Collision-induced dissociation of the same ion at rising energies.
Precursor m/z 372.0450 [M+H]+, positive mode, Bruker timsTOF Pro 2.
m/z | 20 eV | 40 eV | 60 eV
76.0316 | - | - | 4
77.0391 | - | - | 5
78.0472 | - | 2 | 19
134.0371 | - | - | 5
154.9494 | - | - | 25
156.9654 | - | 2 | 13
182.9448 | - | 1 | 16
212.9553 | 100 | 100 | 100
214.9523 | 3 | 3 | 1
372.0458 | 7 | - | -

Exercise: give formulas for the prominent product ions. 212.9553 C8H6BrO2+; 182.9448 C7H4BrO+; 156.9654 C6H6Br+; 154.9494 C6H4Br+; 78.0472 C6H6+
Identify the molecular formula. C15H18BrNO5
Assigned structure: O=C(O)CC1(NCc2cc3c(cc2Br)OCO3)CCOCC1
Molecule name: 2-(4-{[(6-bromo-1,3-dioxaindan-5-yl)methyl]amino}oxan-4-yl)acetic acid
